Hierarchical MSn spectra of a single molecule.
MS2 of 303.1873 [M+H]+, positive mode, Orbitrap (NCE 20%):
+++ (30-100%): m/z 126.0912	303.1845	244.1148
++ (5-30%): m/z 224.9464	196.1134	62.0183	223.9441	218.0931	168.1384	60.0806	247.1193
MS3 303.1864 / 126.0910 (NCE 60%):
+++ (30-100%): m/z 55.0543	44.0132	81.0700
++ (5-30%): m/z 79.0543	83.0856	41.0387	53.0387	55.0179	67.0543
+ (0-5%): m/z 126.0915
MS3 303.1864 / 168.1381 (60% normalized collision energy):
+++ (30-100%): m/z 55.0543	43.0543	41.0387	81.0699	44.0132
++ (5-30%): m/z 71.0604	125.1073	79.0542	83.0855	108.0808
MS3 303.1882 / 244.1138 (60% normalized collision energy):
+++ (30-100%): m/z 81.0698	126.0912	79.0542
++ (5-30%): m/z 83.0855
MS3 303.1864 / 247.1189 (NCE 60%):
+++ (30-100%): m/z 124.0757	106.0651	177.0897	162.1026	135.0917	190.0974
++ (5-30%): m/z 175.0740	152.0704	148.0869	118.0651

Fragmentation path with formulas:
C15H25F2N2O2+, minus C8H13F2NO gives C7H12NO+
C15H25F2N2O2+, minus C5H7F2NO gives C10H18NO+
Which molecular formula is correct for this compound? C15H24F2N2O2. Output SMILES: CC(C)NC(=O)C1CCCC(NC(=O)C2C(C)C2(F)F)C1.
